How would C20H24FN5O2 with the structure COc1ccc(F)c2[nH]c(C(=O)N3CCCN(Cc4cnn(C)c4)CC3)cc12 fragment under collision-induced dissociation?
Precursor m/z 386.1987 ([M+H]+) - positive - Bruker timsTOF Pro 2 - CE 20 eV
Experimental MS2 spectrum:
m=95.0612 h=100
m=386.2001 h=21 <C20H25FN5O2+>
m=304.1464 h=14 <C16H19FN3O2+>
m=260.1205 h=10 <C14H15FN3O+>
m=127.0875 h=9 <C6H11N2O+>
m=290.1306 h=4 <C15H17FN3O2+>
m=286.0992 h=2 <C15H13FN3O2+>
CCS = 196.9
